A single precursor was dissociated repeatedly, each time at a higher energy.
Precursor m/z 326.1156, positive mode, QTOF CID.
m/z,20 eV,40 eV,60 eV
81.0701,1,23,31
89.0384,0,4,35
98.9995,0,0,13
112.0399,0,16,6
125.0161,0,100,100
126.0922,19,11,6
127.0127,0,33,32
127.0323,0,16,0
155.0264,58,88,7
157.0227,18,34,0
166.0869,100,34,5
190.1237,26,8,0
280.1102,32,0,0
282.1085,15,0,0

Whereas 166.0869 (C9H12NO2+) is the most intense fragment under gentle conditions, 125.0161 (C7H6Cl+) prevails under harsh ones.
- Adduct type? [M+H]+
- What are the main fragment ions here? 280.1102 C15H19ClNO2+, 190.1237 C12H16NO+, 166.0869 C9H12NO2+, 155.0264 C8H8ClO+, 127.0323 C7H8Cl+, 126.0922 C7H12NO+, 125.0161 C7H6Cl+, 112.0399 C5H6NO2+
- Proposed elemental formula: C16H20ClNO4
- Enter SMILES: Cc1cc(Cl)ccc1OCC(=O)NC1CCC(C(=O)O)CC1
